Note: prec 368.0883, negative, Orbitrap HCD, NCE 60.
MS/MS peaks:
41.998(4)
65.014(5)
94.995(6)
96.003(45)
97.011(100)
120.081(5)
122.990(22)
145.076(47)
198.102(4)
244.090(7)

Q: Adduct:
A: [M-H]-
Q: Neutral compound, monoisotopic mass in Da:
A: 369.0970
Q: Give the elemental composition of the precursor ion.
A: C19H18N3OS2-
Q: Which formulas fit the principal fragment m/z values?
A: 244.090 C13H14N3S-; 122.990 C6H3OS-; 97.011 C5H5S-; 96.003 C5H4S-; 94.995 C5H3S-
Q: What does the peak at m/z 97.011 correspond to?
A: C5H5S-
Q: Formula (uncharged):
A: C19H19N3OS2
Q: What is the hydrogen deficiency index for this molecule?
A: 12
Q: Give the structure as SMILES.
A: Cc1cccc(-n2nc3c(c2NC(=O)Cc2cccs2)CSC3)c1C
